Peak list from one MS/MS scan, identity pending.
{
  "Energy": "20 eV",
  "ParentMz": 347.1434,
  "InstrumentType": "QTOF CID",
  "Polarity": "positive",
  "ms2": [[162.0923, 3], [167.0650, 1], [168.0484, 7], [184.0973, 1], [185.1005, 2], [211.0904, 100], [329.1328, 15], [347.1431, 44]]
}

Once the [M+H]+ adduct is accounted for, M = 347.1434 - 1.0073 = 346.1361 Da.
Formula: C18H22N2O3S, +2.9 ppm, RDBE 9 (one of 79 candidates at 10 ppm).
What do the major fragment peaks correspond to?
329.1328 C18H21N2O2S+, loss of water (H2O)
211.0904 C10H15N2OS+, loss of C8H8O2
168.0484 C8H10NOS+, loss of C10H13NO2
162.0923 C10H12NO+, loss of C8H11NO2S
Which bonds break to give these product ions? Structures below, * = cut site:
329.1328 *CC1c2ccccc2OCCN1C(=O)c1csc(C(C)(C)C)n1
211.0904 *CCN(*)C(=O)c1csc(C(C)(C)C)n1
168.0484 *C(=O)c1csc(C(C)(C)C)n1
162.0923 *CC1c2ccccc2OCCN1*
Solution: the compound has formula C18H22N2O3S and SMILES c1(C(C)(C)C)nc(C(=O)N2CCOc3ccccc3C2CO)cs1.
